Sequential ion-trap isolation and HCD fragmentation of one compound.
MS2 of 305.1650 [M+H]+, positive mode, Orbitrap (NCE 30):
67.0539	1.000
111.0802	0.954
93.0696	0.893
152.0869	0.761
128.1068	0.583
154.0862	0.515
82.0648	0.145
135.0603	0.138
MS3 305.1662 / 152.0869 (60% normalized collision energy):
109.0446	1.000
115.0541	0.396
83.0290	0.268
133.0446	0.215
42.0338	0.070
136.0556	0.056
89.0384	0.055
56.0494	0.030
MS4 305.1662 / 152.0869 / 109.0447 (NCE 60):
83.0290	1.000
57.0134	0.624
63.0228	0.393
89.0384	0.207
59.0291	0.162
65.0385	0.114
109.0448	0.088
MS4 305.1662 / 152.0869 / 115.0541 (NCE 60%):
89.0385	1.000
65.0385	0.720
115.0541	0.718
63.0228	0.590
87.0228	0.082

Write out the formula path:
C17H22FN2O2+, minus C8H11NO2 gives C9H11FN+, minus C2H5N gives C7H6F+
C17H22FN2O2+, minus C8H11NO2 gives C9H11FN+, minus FH4N gives C9H7+
formula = C17H21FN2O2
smiles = O=C(NC1CC1c1cccc(F)c1)N1C2CCC1C(CO)C2
